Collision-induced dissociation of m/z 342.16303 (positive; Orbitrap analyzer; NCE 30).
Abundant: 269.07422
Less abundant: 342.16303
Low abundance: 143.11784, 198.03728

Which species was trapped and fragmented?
[M+H]+
What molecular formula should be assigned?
C19H23N3OS
Tentative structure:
CCN(CC)CCNC(=O)N1c2ccccc2Sc2ccccc21
